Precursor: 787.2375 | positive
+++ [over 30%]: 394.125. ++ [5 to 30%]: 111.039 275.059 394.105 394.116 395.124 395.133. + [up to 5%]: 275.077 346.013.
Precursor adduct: [2M+H]+. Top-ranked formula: C16H14F3N7O2. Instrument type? Bruker timsTOF Pro 2. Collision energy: 20/40/60 eV combined.
